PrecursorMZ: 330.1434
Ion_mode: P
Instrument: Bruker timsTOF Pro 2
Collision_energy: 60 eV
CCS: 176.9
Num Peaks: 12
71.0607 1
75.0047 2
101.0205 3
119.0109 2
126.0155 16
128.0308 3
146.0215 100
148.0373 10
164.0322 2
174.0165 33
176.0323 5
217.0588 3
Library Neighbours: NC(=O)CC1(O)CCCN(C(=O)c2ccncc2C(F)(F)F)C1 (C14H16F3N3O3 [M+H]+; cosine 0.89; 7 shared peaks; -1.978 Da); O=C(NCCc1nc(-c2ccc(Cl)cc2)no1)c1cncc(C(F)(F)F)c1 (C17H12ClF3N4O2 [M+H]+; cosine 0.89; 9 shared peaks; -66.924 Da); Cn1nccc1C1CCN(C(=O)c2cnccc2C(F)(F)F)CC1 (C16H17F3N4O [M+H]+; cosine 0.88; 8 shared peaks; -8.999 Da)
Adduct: [M+H]+
Formula: C15H18F3N3O2
Smiles: CC(C)CC1C(=O)NCCN1C(=O)c1cncc(C(F)(F)F)c1
Name: 3-(2-methylpropyl)-4-[5-(trifluoromethyl)pyridine-3-carbonyl]piperazin-2-one
